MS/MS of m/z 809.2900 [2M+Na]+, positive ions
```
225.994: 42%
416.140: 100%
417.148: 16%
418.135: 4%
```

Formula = C22H23N3O2S
Precursor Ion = C44H46N6NaO4S2+
Smiles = Cc1ccccc1CN1CCN(C(=O)c2ccc(-c3cccs3)[nH]c2=O)CC1
Instrument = Bruker timsTOF Pro 2
Collision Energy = 20/40/60 eV combined
Ccs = 298.1
